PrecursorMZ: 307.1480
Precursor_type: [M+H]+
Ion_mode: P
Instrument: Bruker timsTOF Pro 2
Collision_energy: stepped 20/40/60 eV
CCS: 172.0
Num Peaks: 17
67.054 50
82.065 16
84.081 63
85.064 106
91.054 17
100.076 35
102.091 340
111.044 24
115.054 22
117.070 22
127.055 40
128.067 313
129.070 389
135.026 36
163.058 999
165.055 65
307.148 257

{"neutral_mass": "306.1402", "precursor_ion": "C16H23N2O2S+", "fragments": "163.058 C10H11S+, 129.070 C10H9+, 102.091 C5H12NO+", "formula": "C16H22N2O2S", "rdbe": "7", "groups": "alcohol; urea; thioether; benzene ring; pyrrolidine", "name": "(2R)-N-[(3,4-dihydro-1H-2-benzothiopyran-1-yl)methyl]-2-(hydroxymethyl)pyrrolidine-1-carboxamide", "smiles": "O=C(NCC1SCCc2ccccc21)N1CCCC1CO"}
